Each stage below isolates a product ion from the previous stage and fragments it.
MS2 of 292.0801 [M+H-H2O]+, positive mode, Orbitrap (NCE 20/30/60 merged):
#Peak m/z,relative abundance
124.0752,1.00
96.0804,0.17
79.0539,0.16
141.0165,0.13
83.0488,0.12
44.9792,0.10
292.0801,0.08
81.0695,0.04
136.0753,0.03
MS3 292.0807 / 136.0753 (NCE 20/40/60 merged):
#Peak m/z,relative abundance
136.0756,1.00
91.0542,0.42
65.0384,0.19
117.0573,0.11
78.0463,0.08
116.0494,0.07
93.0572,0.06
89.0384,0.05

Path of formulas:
C15H15FNO2S+, minus C7H5FOS gives C8H10NO+
Formula: C15H16FNO3S
Smiles: CC(O)(CNC(=O)CSc1ccc(F)cc1)c1ccco1
